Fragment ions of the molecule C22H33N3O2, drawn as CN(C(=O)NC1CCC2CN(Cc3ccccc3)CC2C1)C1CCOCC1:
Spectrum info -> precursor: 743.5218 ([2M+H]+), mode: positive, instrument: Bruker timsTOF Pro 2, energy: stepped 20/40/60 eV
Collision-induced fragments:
• 372.265 (100) = C22H34N3O2+
• 257.165 (20) = C16H21N2O+
• 116.107 (4) = C6H14NO+
